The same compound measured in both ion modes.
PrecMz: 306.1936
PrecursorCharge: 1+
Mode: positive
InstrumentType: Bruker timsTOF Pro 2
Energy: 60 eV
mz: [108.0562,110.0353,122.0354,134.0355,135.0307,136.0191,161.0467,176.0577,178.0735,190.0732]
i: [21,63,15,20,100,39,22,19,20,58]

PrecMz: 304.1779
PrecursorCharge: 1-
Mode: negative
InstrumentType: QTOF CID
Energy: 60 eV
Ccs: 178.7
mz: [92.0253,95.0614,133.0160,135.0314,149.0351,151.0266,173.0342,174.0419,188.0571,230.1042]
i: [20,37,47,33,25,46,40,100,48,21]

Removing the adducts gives 305.1863 from 306.1936 as [M+H]+, 305.1852 from 304.1779 as [M-H]-.
Question: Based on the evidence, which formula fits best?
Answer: C15H23N5O2
Question: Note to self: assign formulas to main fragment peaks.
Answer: from the [M+H]+ precursor, 190.0732 C8H8N5O+, 178.0735 C7H8N5O+, 176.0577 C7H6N5O+, 161.0467 C7H5N4O+, 135.0307 C5H3N4O+
Question: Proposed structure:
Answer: CC1(C)CN(c2nc3c(cnn3C(C)(C)C)c(=O)[nH]2)CCO1
